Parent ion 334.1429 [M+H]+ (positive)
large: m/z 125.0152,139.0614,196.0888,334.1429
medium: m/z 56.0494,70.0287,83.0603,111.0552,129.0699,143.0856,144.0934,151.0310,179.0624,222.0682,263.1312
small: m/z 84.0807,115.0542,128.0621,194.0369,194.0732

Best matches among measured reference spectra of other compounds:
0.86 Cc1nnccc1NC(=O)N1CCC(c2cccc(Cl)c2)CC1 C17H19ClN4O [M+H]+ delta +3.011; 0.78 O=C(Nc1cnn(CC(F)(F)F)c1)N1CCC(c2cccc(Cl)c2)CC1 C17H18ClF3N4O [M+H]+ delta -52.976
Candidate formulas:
C16H20ClN5O (0.0 ppm), C11H17F2N7O3 (-1.4 ppm), C8H24ClN7O3S (+1.9 ppm), C10H21F2N3O7 (+2.6 ppm), C14H19N7OS (-4.7 ppm); 28 CHNOPSFCl formulas within 5 ppm
Elemental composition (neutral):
C16H20ClN5O
Annotate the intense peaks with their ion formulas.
222.0682 C12H13ClNO+, 196.0888 C11H15ClN+, 139.0614 C5H7N4O+, 125.0152 C7H6Cl+, 111.0552 C5H7N2O+
Signature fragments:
125.0152 = chlorobenzyl
Functional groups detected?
urea; benzene ring; piperidine; aryl chloride
Which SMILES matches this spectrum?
Cc1c(NC(=O)N2CCC(c3ccc(Cl)cc3)CC2)nnn1C
Substance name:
4-(4-chlorophenyl)-N-(1,5-dimethyl-1H-1,2,3-triazol-4-yl)piperidine-1-carboxamide
Instrument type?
Orbitrap ID-X
Which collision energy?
NCE 20/30/60 merged
